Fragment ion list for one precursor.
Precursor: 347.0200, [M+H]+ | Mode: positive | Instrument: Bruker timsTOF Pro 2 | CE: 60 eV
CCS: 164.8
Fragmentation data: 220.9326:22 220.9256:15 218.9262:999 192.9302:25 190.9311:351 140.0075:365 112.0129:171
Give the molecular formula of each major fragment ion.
218.9262 C7H2BrF2O+, 190.9311 C6H2BrF2+, 140.0075 C7H2F2O+, 112.0129 C6H2F2+
What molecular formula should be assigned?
C13H13BrF2N2O2
Degrees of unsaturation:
7
What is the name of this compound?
(3S,4S)-1-(4-bromo-2,6-difluorobenzoyl)-4-methylpyrrolidine-3-carboxamide
Molecular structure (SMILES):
CC1CN(C(=O)c2c(F)cc(Br)cc2F)CC1C(N)=O
